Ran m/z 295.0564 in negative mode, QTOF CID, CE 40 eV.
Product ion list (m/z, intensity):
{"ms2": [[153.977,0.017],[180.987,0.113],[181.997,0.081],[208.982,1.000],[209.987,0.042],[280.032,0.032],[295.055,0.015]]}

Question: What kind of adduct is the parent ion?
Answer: [M-H]-
Question: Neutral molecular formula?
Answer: C13H13FN2O3S
Question: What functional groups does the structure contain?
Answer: amide, methoxy, benzene ring, thiazole, aryl fluoride
Question: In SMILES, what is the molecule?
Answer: COc1cc(F)cc2sc(NC(=O)C3CCCO3)nc12
